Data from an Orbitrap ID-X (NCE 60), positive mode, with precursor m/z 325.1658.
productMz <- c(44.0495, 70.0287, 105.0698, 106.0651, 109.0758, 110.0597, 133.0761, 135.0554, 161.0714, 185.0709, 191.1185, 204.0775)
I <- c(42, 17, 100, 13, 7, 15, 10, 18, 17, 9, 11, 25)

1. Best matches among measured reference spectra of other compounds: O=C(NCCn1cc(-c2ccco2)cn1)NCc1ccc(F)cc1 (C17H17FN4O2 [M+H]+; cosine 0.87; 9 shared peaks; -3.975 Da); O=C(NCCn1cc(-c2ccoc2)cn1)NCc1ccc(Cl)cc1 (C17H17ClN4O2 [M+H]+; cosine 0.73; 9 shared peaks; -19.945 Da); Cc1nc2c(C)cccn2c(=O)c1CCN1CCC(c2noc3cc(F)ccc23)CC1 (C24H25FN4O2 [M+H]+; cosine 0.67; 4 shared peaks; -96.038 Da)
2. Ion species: [M+H]+
3. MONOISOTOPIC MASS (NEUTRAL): 324.1586
4. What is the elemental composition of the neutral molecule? C18H20N4O2
5. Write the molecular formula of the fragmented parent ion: C18H21N4O2+
6. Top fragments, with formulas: 204.0775 C10H10N3O2+, 135.0554 C7H7N2O+, 105.0698 C8H9+, 70.0287 C3H4NO+, 44.0495 C2H6N+
7. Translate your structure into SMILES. O=C(NCCc1ccccc1)NCCn1cc(-c2ccco2)cn1
